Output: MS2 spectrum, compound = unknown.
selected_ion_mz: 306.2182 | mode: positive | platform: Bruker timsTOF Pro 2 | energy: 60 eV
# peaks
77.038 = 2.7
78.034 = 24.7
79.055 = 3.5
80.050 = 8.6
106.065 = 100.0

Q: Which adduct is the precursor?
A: [M+H]+
Q: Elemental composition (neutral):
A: C17H27N3O2
Q: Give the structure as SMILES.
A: CCOC1CC(NC(=O)N(C)C(C)c2ccccn2)C1(C)C
Q: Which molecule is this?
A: 3-(3-ethoxy-2,2-dimethylcyclobutyl)-1-methyl-1-[1-(pyridin-2-yl)ethyl]urea
